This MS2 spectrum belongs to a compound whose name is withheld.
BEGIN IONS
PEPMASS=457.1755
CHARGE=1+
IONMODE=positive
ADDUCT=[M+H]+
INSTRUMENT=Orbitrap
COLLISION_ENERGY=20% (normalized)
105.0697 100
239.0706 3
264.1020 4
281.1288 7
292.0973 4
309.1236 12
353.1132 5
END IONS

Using [M+H]+, the arithmetic 457.1755 - 1.0073 gives 456.1682 Da for M.
127 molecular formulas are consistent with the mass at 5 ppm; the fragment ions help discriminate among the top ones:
C25H26F2N2O2S -0.2 ppm, 100%
C14H27Cl2FN10O2 +0.6 ppm, 100%
C27H24N2O5 -0.7 ppm, 100%
C22H25ClN6O3 +1.2 ppm, 100%
C21H25N6O4P +1.6 ppm, 100%
Coverage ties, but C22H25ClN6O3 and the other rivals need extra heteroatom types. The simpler C27H24N2O5 is right (-0.7 ppm; RDBE 17).
Main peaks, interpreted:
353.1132 C19H17N2O5+, loss of C8H8
309.1236 C18H17N2O3+, loss of C9H8O2
292.0973 C18H14NO3+, loss of C9H11NO2
281.1288 C17H17N2O2+, loss of C10H8O3
105.0697 C8H9+, loss of C19H16N2O5
Fragment-to-structure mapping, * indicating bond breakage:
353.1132 *OC(=O)Nc1c(C)noc1-c1ccc(-c2ccc(CC(=O)O)cc2)cc1
309.1236 *Nc1c(C)noc1-c1ccc(-c2ccc(CC(=O)O)cc2)cc1
292.0973 *c1c(C)noc1-c1ccc(-c2ccc(CC(=O)O)cc2)cc1
105.0697 *C(C)c1ccccc1
Which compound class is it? Benzene and substituted derivatives / Biphenyls and derivatives
Everything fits c1cc(-c2ccc(CC(=O)O)cc2)ccc1-c1onc(C)c1NC(=O)OC(C)c1ccccc1, a C27H24N2O5 molecule.
